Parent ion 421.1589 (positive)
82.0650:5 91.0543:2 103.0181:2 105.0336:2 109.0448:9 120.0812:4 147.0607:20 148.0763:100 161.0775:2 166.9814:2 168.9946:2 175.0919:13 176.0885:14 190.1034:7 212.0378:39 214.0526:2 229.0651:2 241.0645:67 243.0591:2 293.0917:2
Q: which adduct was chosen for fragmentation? [M+H]+
What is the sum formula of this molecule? C21H25FN2O4S
Which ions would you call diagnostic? 109.0448 = fluorobenzyl; 105.0336 = benzoyl; 91.0543 = benzyl/tropylium
Annotation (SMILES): CN(C)C(=O)c1cccc(S(=O)(=O)N2CCC(O)(Cc3cccc(F)c3)CC2)c1
Compound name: 3-({4-[(3-fluorophenyl)methyl]-4-hydroxypiperidin-1-yl}sulfonyl)-N,N-dimethylbenzamide
Instrument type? Bruker timsTOF Pro 2
CE: 40 eV
Collision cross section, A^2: 192.9
